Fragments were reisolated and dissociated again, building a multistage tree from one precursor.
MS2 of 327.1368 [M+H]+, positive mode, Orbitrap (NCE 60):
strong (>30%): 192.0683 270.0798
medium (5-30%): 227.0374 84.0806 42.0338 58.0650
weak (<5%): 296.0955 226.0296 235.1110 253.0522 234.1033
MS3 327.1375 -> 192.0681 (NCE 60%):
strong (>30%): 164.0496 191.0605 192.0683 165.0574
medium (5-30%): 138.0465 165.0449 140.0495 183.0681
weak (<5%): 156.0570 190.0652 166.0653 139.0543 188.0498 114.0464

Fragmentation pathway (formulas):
C18H20ClN4+ -(C5H12ClN2)-> C13H8N2+
FORMULA	C18H19ClN4
CLASS	Dibenzodiazepines
SMILES	CN1CCN(C2=Nc3cc(Cl)ccc3Nc3ccccc32)CC1
NAME	clozapine
